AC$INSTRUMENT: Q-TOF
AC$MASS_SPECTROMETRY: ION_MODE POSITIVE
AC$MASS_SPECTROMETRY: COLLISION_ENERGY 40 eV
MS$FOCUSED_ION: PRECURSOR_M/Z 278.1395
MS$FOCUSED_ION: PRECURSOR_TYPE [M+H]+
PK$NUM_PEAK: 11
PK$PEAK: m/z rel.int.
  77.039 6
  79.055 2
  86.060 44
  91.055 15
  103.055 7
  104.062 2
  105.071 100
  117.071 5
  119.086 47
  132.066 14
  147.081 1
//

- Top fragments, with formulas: 132.066 C5H10NO3+; 119.086 C9H11+; 117.071 C9H9+; 105.071 C8H9+; 103.055 C8H7+; 91.055 C7H7+; 86.060 C4H8NO+; 77.039 C6H5+
- Neutral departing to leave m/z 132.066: C10H10O
- Which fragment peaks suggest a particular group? 91.055 = benzyl/tropylium, 77.039 = phenyl
- Molecular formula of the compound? C15H19NO4
- From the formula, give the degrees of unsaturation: 7
- SMILES: C(Cc1ccccc1C)C(=O)N1CCOC(C(=O)O)C1
